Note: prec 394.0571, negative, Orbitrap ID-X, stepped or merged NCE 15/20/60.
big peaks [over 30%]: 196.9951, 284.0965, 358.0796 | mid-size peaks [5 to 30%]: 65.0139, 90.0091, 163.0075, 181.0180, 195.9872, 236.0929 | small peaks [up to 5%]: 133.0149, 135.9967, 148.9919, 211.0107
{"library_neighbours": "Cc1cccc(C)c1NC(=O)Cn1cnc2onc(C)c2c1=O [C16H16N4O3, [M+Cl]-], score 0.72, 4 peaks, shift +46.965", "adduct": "[M+Cl]-", "neutral_mass": "359.0875", "formula": "C16H17N5OS2", "fragments": "358.0796 C16H16N5OS2-", "neutral_losses": "ClH (hydrogen chloride) to 358.0796", "smiles": "CSc1nc(N)nc(SCC(=O)Nc2c(C)cccc2C)c1C#N"}
